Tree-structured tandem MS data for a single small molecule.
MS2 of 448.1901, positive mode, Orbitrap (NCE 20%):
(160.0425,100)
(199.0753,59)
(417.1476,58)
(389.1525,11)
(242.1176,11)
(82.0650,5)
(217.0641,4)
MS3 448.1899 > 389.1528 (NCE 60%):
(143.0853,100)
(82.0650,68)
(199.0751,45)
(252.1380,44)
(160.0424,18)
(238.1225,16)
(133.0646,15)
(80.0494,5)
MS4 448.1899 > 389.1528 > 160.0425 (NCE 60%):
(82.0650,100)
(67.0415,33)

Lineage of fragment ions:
C22H30N3O5S+ -(C2H5NO)-> C20H25N2O4S+ -(C14H15NO2)-> C6H10NO2S+
- Selected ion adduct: [M+H]+
- What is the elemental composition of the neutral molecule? C22H29N3O5S
- Structure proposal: CCc1ccc(-c2ccc(C(=O)N(CC(=O)NC)CC3CCN(S(C)(=O)=O)C3)o2)cc1
